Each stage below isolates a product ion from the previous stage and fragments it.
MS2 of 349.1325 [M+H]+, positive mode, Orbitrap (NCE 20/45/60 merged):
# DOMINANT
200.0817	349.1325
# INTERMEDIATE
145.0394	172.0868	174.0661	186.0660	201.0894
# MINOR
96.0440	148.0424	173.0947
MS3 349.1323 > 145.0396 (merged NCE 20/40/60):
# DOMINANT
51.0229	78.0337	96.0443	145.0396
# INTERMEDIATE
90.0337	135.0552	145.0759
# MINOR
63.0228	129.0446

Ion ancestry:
C16H21N4O3S+ -(C8H16N2O2S)-> C8H5N2O+
MolecularFormula: C16H20N4O3S
Identify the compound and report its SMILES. c1cccc2nc(N3CC(CN(C)S(=O)(=O)C4CC4)C3)cc(=O)n12
Any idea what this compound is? N-methyl-N-[(1-{4-oxo-4H-pyrido[1,2-a]pyrimidin-2-yl}azetidin-3-yl)methyl]cyclopropanesulfonamide
